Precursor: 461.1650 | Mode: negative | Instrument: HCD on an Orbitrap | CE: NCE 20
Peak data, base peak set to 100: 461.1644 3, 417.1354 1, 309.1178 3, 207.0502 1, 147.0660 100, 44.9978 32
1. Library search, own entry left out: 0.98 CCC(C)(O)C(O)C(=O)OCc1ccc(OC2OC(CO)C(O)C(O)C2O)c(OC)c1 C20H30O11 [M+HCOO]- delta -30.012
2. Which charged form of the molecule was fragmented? [M+HCOO]-
3. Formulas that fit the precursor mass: C14H22F2N10OS (+0.3 ppm), C22H26FN2O3P (+0.7 ppm), C9H22F6N10S (+3.4 ppm), C19H28O10 (-3.5 ppm), C18H29ClN4O3S (+4.6 ppm); 74 CHNOPSFCl formulas within 5 ppm
4. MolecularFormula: C19H28O10
5. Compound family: Organooxygen compounds / Carbohydrates and carbohydrate conjugates
6. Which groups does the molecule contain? ester, alcohol, glycoside, benzene ring
7. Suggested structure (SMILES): OC1C(Oc2ccc(COC(=O)C(O)C(C)(O)CC)cc2)OC(CO)C(O)C1O
